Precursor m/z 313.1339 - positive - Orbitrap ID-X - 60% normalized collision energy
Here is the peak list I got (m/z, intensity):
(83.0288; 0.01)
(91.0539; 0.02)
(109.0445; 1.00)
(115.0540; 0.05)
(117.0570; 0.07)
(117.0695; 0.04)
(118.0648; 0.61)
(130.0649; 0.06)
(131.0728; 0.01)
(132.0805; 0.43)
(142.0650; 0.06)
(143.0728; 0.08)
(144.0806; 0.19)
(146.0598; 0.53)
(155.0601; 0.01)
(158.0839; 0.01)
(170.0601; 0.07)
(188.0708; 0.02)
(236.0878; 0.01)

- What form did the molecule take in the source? [M+H]+
- Calculate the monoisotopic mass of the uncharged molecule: 312.1274
- Formula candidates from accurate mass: C14H26Cl2O3 (+2.3 ppm), C18H17FN2O2 (-2.5 ppm), C10H19ClF2N6O (-3.4 ppm), C11H17FN8S (-4.7 ppm); 22 CHNOPSFCl formulas within 5 ppm
- Formula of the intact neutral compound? C18H17FN2O2
- Present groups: carboxylic acid, secondary amine, benzene ring, indole, aryl fluoride
- Name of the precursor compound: N-(2-fluorobenzyl)tryptophan
- Enter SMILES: O=C(O)C(Cc1c[nH]c2ccccc12)NCc1ccccc1F
